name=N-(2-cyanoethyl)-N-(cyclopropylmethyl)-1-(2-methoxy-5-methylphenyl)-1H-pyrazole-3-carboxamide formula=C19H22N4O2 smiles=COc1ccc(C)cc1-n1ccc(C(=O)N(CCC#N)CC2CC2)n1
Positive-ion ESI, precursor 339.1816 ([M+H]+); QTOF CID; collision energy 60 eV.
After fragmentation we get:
77.0396 4 C6H5+
89.0392 4 C7H5+
90.0471 10 C7H6+
116.0508 16
117.0583 44
128.0507 4
129.0459 38
142.0539 11 C9H6N2+
143.0616 100 C9H7N2+
155.0616 24 C10H7N2+
156.0689 17 C10H8N2+
157.0409 51 C9H5N2O+
171.0565 17 C10H7N2O+
172.0643 42 C10H8N2O+
200.0591 80 C11H8N2O2+
215.0828 27 C12H11N2O2+
CCS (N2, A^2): 183.3
